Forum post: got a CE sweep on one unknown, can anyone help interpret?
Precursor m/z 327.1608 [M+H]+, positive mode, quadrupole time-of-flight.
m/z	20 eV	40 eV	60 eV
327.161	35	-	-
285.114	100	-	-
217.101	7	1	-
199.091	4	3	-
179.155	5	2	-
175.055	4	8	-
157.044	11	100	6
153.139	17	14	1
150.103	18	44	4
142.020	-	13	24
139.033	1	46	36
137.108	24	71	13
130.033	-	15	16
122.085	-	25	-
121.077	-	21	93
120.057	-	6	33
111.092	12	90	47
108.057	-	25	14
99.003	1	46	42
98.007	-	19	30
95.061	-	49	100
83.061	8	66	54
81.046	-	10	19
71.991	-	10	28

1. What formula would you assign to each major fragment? 285.114 C10H17N6O2S+; 157.044 C6H9N2OS+; 153.139 C9H17N2+; 139.033 C6H7N2S+; 137.108 C8H13N2+; 111.092 C6H11N2+
2. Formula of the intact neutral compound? C13H22N6O2S
3. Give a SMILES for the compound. CC(C)c1cnc(S(=O)(=O)C(C)c2nnnn2C)n1C(C)C
4. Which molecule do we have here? 5-(1-{[1,5-bis(propan-2-yl)-1H-imidazol-2-yl]sulfonyl}ethyl)-1-methyl-1H-1,2,3,4-tetrazole
